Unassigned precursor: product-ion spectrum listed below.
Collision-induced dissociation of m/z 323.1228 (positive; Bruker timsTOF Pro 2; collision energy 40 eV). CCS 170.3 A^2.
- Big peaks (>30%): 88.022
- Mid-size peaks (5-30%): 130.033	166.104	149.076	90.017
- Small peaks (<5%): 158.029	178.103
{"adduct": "[M+H]+", "formula": "C16H19FN2O2S", "rdbe": "8", "smiles": "N1(C(=O)C2CSCN2C(C)=O)CCc2cc(F)ccc2C1C"}
